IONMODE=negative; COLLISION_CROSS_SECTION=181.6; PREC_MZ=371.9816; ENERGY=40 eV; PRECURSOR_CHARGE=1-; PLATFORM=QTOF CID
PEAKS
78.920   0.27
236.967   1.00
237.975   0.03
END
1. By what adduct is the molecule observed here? [M-H]-
2. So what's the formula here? C16H12BrN3OS
3. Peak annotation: 78.920 Br-
4. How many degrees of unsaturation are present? 12
5. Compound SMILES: s1nc(-c2ccccc2)nc1NC(=O)c1ccc(C)cc1Br
6. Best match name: 2-bromo-4-methyl-N-(3-phenyl-1,2,4-thiadiazol-5-yl)benzamide
